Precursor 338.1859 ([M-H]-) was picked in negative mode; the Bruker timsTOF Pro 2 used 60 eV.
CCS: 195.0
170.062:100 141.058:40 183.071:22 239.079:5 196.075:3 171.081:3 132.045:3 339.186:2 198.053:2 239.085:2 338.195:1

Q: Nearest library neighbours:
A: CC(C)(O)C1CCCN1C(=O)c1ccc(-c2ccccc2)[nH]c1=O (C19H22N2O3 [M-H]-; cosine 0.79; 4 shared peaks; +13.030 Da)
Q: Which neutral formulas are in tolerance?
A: C15H25F4N3O (-0.6 ppm), C20H25N3O2 (-4.4 ppm), C15H33NO3S2 (+8.8 ppm), C18H30NO3P (-9.3 ppm); 28 CHNOPSFCl formulas within 10 ppm
Q: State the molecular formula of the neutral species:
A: C20H25N3O2
Q: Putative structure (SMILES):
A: CC(C)CN1CCN(C(=O)c2ccc(-c3ccccc3)[nH]c2=O)CC1
Q: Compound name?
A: 3-[4-(2-methylpropyl)piperazine-1-carbonyl]-6-phenyl-1,2-dihydropyridin-2-one
